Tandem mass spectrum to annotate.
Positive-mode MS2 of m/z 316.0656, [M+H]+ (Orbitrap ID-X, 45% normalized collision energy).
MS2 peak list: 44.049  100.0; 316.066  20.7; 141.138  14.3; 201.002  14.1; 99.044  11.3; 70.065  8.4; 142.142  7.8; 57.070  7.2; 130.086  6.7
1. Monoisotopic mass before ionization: 315.0582
2. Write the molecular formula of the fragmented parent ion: C12H19BrN3O2+
3. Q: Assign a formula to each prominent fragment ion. 201.002 C7H10BrN2+; 99.044 C5H7O2+; 70.065 C4H8N+; 57.070 C4H9+; 44.049 C2H6N+
4. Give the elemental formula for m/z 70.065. C4H8N+
5. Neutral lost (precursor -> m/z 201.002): C5H9NO2
6. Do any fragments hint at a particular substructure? 57.070 = butyl cation
7. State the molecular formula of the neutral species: C12H18BrN3O2
8. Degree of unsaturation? 5
9. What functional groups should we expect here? tertiary amine; pyrazole; aryl bromide
10. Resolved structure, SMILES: C1(CN2CC(Cn3cc(Br)cn3)C2)COCCO1
11. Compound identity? 4-bromo-1-({1-[(1,4-dioxan-2-yl)methyl]azetidin-3-yl}methyl)-1H-pyrazole
